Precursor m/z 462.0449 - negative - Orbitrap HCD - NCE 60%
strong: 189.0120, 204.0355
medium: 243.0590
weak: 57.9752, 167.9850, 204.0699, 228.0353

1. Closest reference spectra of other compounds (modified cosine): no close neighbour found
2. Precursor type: [M+Cl]-
3. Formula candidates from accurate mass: C21H18ClN3O3S (-0.6 ppm), C17H16F3N5OS2 (+1.5 ppm), C15H14FN5O9 (-4.8 ppm); 133 CHNOPSFCl formulas within 5 ppm
4. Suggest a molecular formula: C21H18ClN3O3S
5. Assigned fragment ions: 167.9850 C7H3ClNO2-
6. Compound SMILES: COc1ccc(-c2cn3c(CC(=O)Nc4ccc(OC)c(Cl)c4)csc3n2)cc1
